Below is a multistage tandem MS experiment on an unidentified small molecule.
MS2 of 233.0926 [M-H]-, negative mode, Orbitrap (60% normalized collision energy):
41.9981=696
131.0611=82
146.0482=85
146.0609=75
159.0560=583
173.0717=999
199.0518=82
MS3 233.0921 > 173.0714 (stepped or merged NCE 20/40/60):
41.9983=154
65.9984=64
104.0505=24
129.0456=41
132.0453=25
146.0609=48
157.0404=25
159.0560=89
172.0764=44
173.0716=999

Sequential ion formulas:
C12H13N2O3- -(C2H4O2)-> C10H9N2O-
Assigned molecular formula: C12H14N2O3. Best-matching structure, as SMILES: Cc1nc2onc(C)c2c(C)c1CCC(=O)O.
